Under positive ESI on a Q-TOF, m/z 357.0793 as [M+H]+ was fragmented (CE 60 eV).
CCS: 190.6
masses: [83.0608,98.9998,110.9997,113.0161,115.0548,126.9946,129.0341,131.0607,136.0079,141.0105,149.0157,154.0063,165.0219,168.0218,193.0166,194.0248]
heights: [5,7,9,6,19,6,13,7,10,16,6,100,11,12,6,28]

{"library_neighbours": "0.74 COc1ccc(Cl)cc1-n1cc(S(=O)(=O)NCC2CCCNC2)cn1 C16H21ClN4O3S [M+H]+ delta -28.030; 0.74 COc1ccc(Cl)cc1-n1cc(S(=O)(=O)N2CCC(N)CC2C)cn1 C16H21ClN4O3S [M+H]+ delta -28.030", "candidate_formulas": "C13H15F3O8 (+0.3 ppm), C14H17ClN4O3S (+2.9 ppm), C16H20O5S2 (-9.0 ppm); 142 CHNOPSFCl formulas within 10 ppm", "formula": "C14H17ClN4O3S", "fragments": "193.0166 C9H6ClN2O+, 165.0219 C8H6ClN2+, 154.0063 C5H4N3OS+, 141.0105 C7H6ClO+, 126.9946 C6H4ClO+, 110.9997 C6H4Cl+, 98.9998 C5H4Cl+, 83.0608 C4H7N2+", "smiles": "COc1ccc(Cl)cc1-n1cc(S(=O)(=O)N2CCC(N)C2)cn1", "name": "(3R)-1-{[1-(5-chloro-2-methoxyphenyl)-1H-pyrazol-4-yl]sulfonyl}pyrrolidin-3-amine"}
